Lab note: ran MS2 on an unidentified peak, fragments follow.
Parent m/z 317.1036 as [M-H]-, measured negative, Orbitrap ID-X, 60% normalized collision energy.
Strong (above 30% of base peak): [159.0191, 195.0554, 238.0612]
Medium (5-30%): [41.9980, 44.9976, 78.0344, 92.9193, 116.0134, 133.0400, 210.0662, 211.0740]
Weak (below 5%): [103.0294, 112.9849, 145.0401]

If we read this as [M-H]-, the neutral should be 317.1036 + 1.0073 = 318.1109 Da.
5 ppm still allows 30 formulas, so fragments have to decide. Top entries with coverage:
C18H14N4O2 -2.5 ppm, 98%
C9H16FN8O2P -2.9 ppm, 98%
C10H16ClFN8O -3.4 ppm, 95%
C11H19N4O5P +4.9 ppm, 69%
Result: C18H14N4O2 (-2.5 ppm, RDBE 14). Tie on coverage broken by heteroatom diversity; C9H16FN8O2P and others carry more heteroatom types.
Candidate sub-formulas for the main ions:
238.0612 C13H8N3O2-, loss of C5H5N
211.0740 C12H9N3O-, loss of C6H4NO
195.0554 C12H7N2O-, loss of C6H6N2O
159.0191 C8H3N2O2-, loss of C10H10N2
133.0400 C7H5N2O-, loss of C11H8N2O
78.0344 C5H4N-, loss of C13H9N3O2
41.9980 CNO-, loss of C17H13N3O; cyanate
Compound: N,N'-(1,2-Phenylene)diisonicotinamide. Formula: C18H14N4O2. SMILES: c1cc(C(=O)Nc2ccccc2NC(=O)c2ccncc2)ccn1.
